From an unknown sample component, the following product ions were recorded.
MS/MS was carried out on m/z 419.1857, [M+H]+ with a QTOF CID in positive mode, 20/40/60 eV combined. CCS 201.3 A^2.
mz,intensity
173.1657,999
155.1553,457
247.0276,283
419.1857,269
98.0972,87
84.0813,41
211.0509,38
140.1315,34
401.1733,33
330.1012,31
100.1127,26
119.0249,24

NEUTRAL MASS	418.1772
PRECURSOR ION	C21H28ClN4O3+
FRAGMENTS	247.0276 C12H8ClN2O2+; 173.1657 C9H21N2O+; 155.1553 C9H19N2+; 98.0972 C6H12N+; 84.0813 C5H10N+
FORMULA	C21H27ClN4O3
RDBE	10
GROUPS	alcohol, tertiary amine, urea, benzene ring, pyridine, piperazine, aryl chloride
SMILES	CC1CN(C(=O)Nc2ccnc(Oc3ccccc3Cl)c2)CCN1CC(C)(C)O
NAME	N-[2-(2-chlorophenoxy)pyridin-4-yl]-4-(2-hydroxy-2-methylpropyl)-3-methylpiperazine-1-carboxamide
